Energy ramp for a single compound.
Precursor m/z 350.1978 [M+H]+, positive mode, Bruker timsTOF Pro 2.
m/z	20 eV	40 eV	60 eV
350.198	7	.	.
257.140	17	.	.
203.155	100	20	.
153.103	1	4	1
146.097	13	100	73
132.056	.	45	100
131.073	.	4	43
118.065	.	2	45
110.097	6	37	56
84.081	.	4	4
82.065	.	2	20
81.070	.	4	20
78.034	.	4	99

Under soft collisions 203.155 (C13H19N2+) leads; under hard collisions 132.056 (C7H6N3+) leads.
FRAGMENTS	257.140 C14H17N4O+, 203.155 C13H19N2+, 146.097 C10H12N+, 132.056 C7H6N3+, 131.073 C9H9N+, 118.065 C8H8N+, 110.097 C7H12N+, 82.065 C5H8N+
FORMULA	C20H23N5O
SMILES	CC(c1nc(-c2cccnc2)no1)N1CCC(Nc2ccccc2)CC1
